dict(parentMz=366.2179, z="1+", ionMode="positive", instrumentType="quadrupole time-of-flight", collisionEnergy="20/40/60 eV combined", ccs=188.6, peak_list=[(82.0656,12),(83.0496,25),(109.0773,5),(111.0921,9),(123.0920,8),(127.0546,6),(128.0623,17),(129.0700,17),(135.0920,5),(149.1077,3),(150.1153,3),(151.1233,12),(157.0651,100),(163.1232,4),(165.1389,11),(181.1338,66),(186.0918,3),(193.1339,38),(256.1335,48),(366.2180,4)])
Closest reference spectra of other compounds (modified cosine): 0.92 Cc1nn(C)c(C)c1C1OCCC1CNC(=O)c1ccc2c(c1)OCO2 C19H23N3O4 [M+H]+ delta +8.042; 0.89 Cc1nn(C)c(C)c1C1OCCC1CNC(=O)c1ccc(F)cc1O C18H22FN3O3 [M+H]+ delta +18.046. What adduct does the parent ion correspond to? [M+H]+. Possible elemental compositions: C22H27N3O2 (+0.8 ppm), C14H28F5N3O2 (+1.2 ppm), C19H31ClF3N (+2.5 ppm), C18H23N9 (+8.2 ppm); 33 CHNOPSFCl formulas within 10 ppm. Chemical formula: C22H27N3O2. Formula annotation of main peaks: 256.1335 C16H18NO2+, 193.1339 C11H17N2O+, 181.1338 C10H17N2O+, 157.0651 C11H9O+, 151.1233 C9H15N2+, 129.0700 C10H9+, 128.0623 C10H8+, 83.0496 C5H7O+. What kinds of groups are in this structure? amide, benzene ring, pyrazole. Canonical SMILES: Cc1nn(C)c(C)c1C1OCCC1CNC(=O)c1ccc2c(c1)CCC=C2.
